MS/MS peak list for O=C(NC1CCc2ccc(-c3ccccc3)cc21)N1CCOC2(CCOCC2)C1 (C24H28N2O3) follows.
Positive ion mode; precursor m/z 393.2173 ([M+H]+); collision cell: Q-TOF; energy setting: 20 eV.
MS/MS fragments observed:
#m/z, intensidade, atribuição
97.065, 3.7, C6H9O+
158.118, 27.0, C8H16NO2+
193.102, 77.8, C15H13+
201.124, 100.0, C9H17N2O3+
393.218, 36.1, C24H29N2O3+
CCS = 200.4
